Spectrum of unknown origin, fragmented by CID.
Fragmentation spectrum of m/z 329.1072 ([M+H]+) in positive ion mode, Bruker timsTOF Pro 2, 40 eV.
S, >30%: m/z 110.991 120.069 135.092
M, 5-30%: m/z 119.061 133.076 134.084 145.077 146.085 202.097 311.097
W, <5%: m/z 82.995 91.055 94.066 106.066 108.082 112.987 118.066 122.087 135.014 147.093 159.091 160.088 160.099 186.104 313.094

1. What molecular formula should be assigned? C16H16N4O2S
2. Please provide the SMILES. CC(=O)N(C)c1ccccc1NCc1noc(-c2ccsc2)n1
